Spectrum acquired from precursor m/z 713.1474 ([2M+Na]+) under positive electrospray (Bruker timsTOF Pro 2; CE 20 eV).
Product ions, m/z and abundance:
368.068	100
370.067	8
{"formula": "C16H15N3O4S", "precursor_ion": "C32H30N6NaO8S2+"}
